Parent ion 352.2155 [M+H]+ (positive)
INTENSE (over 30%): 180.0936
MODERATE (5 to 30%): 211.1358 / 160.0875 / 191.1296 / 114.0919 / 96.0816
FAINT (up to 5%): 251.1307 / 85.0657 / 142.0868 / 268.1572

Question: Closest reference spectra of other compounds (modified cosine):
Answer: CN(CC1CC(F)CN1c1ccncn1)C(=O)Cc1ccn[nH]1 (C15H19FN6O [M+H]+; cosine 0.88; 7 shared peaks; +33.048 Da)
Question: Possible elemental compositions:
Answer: C16H31ClFN3O2 (-1.9 ppm), C17H35ClNO2P (-3.3 ppm), C17H26FN5O2 (+3.3 ppm), C17H34FNOS2 (+4.7 ppm), C20H25N5O (+6.6 ppm); 23 CHNOPSFCl formulas within 10 ppm
Question: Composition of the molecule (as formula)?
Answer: C17H26FN5O2
Question: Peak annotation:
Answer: 251.1307 C12H16FN4O+; 211.1358 C10H16FN4+; 191.1296 C10H15N4+; 180.0936 C9H11FN3+; 160.0875 C9H10N3+; 114.0919 C6H12NO+; 96.0816 C6H10N+; 85.0657 C5H9O+
Question: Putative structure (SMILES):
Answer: CN(CC1CC(F)CN1c1ccncn1)C(=O)CNC(=O)C(C)(C)C
Question: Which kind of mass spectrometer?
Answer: Bruker timsTOF Pro 2
Question: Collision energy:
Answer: 40 eV
